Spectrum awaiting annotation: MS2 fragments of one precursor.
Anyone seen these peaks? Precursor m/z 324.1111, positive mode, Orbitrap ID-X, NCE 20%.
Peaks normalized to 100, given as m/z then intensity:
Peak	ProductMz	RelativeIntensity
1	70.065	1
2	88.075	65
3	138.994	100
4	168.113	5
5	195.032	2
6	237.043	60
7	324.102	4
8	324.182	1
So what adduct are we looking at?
[M+H]+
Which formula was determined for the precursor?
C15H19ClN3O3+
For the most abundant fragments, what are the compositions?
237.043 C11H10ClN2O2+, 138.994 C7H4ClO+, 88.075 C4H10NO+
What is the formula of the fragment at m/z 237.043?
C11H10ClN2O2+
Determine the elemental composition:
C15H18ClN3O3
What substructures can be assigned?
amide; benzene ring; morpholine; aryl chloride
Putative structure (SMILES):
CC(CC(=O)N1CCOCC1)=NNC(=O)c1ccc(Cl)cc1
